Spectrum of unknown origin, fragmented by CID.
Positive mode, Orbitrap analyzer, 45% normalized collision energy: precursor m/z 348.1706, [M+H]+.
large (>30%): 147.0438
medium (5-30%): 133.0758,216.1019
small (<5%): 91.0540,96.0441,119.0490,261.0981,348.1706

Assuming [M+H]+, what neutral mass results? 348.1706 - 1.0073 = 347.1633 Da.
Taking C21H21N3O2 from the 24 candidates at 5 ppm (-0.2 ppm error, RDBE 13).
Fragment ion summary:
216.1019 C13H14NO2+, loss of C8H8N2
147.0438 C9H7O2+, loss of C12H15N3
133.0758 C8H9N2+, loss of C13H13NO2
Conclusion: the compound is n1(C2CCN(C(=O)c3ccc(C(C)=O)cc3)C2)c(C)nc2ccccc21, formula C21H21N3O2.
